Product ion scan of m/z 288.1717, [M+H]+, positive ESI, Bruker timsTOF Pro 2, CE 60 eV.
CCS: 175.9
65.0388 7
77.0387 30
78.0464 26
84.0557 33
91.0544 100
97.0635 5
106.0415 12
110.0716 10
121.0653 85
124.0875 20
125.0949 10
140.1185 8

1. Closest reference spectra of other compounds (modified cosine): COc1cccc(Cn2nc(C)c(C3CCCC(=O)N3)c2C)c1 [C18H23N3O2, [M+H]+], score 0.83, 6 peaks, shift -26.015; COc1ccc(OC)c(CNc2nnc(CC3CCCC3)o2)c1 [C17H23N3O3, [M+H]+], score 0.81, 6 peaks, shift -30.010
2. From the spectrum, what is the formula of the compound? C16H21N3O2
3. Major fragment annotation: 140.1185 C7H14N3+; 124.0875 C6H10N3+; 121.0653 C8H9O+; 106.0415 C5H4N3+; 91.0544 C7H7+; 84.0557 C3H6N3+; 78.0464 C6H6+; 77.0387 C6H5+
4. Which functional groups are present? amide, methoxy, benzene ring, pyrazole
5. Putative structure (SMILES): COc1cccc(CC(=O)Nc2cc(C(C)(C)C)n[nH]2)c1
